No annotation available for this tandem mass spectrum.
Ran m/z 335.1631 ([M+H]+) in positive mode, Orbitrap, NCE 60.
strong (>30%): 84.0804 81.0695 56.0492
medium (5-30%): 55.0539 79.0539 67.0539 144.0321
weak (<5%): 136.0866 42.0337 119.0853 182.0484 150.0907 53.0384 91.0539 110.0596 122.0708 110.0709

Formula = C17H23ClN4O
Groups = amide, aniline nitrogen, piperidine, pyrimidine, aryl chloride
Smiles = CN(c1ncc(Cl)cn1)C1CCN(C(=O)C2CC=CCC2)CC1
